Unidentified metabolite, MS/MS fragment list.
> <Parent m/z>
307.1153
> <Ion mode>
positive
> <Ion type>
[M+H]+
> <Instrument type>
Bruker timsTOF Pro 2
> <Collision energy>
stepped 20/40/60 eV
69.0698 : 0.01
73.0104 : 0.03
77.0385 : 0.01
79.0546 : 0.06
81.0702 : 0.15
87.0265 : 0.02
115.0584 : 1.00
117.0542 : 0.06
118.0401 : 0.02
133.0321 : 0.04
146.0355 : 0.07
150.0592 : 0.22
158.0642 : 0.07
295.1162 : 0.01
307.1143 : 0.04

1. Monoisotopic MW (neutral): 306.1072
2. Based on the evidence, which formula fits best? C12H22N2O3S2
3. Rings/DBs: 3
4. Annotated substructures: urea, thioether
5. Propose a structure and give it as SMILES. CC1(CNC(=O)NC2CCCS(=O)(=O)C2)CCCS1
